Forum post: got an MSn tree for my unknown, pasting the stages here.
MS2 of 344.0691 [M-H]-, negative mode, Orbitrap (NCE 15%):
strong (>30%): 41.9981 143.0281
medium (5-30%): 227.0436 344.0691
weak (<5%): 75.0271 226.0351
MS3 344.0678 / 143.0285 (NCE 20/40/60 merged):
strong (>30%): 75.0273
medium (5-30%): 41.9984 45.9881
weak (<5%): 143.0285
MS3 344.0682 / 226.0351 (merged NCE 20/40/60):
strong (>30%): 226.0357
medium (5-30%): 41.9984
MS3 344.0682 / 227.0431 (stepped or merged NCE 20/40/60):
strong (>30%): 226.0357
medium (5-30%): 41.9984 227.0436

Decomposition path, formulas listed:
C14H13F3N3O2S-, minus C9H6F3NO gives C5H7N2OS-
Formula: C14H14F3N3O2S
Smiles: CCCSc1nnc(CNC(=O)c2cccc(C(F)(F)F)c2)o1
